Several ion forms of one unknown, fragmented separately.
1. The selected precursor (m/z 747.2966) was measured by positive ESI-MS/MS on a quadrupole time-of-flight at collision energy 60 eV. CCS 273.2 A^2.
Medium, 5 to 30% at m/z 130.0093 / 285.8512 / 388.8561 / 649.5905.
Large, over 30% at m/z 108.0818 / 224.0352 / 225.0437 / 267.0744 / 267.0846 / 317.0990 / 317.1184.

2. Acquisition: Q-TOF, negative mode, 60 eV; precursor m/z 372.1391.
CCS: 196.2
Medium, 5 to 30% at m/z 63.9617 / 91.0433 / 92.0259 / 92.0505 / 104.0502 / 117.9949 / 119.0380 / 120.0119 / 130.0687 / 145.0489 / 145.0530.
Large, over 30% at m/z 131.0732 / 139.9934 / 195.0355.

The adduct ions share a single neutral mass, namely 373.1447 from 747.2966 as [2M+H]+; 373.1464 from 372.1391 as [M-H]-.
1. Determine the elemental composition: C19H23N3O3S
2. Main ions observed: from the [2M+H]+ precursor, 108.0818 C7H10N+
3. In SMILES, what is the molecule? c1cc(C(=O)N2CCn3cccc3C2CC)ccc1S(=O)(=O)NCC=C
